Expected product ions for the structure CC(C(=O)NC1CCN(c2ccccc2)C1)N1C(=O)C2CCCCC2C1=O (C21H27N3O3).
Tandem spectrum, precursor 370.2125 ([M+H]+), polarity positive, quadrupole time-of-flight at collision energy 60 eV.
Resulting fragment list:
mz = 70.0288 rel = 100 ion = C3H4NO+
mz = 77.0386 rel = 55 ion = C6H5+
mz = 79.0546 rel = 22 ion = C6H7+
mz = 81.0698 rel = 94 ion = C6H9+
mz = 104.0499 rel = 60 ion = C7H6N+
mz = 106.0656 rel = 47 ion = C7H8N+
mz = 109.0651 rel = 44 ion = C7H9O+
mz = 109.1016 rel = 52
mz = 124.1124 rel = 27 ion = C8H14N+
mz = 144.0811 rel = 40 ion = C10H10N+
mz = 146.0969 rel = 95 ion = C10H12N+
mz = 180.1026 rel = 96 ion = C10H14NO2+
CCS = 192.4
